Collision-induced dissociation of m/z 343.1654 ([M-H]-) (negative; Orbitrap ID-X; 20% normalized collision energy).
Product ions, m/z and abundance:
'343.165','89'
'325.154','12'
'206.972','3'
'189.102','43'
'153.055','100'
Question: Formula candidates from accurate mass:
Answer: C11H28N4O6S (-0.8 ppm), C16H28ClF3O2 (-0.9 ppm), C12H21FN8O3 (+1.8 ppm), C19H24N2O4 (-2.7 ppm); 23 CHNOPSFCl formulas within 5 ppm
Question: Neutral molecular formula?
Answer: C19H24N2O4
Question: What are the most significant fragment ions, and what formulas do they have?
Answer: 325.154 C19H21N2O3-; 189.102 C11H13N2O-; 153.055 C8H9O3-
Question: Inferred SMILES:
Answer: Cc1c(NC(=O)C2CC2)cccc1NC(=O)C1CCCCC1C(=O)O
